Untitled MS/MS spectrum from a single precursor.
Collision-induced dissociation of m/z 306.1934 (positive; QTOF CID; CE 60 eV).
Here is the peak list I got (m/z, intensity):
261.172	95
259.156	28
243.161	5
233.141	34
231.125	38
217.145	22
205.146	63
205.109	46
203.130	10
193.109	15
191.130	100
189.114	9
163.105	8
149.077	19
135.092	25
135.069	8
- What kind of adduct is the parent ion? [M+H]+
- Mass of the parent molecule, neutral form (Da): 305.1852
- Elemental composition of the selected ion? C15H24N5O2+
- What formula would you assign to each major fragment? 261.172 C14H21N4O+, 259.156 C14H19N4O+, 233.141 C12H17N4O+, 231.125 C12H15N4O+, 217.145 C12H17N4+, 205.146 C11H17N4+, 205.109 C10H13N4O+, 191.130 C10H15N4+
- What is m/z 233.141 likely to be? C12H17N4O+
- What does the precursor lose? CH3NO (formamide (or NH3 + CO)) to 261.172
- Give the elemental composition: C15H23N5O2
- In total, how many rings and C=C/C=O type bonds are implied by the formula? 7
- What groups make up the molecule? amide; alcohol; aniline nitrogen; piperidine; pyrimidine
- Structure, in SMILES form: c1(N2CCCCC2)cc(N2CCCC(O)(C(N)=O)C2)ncn1
